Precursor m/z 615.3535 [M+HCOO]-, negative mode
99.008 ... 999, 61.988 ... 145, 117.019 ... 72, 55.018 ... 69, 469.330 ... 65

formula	C34H50O7
class	Prenol lipids / Triterpenoids
groups	carboxylic acid, ester, ketone
smiles	CC1(C(=O)O)CCC2(C)CCC3(C)C(=CC(=O)C4C5(C)CCC(OC(=O)CCC(=O)O)C(C)(C)C5CCC43C)C2C1
name	carbenoxolone
instrument	Orbitrap ID-X
collision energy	NCE 60%
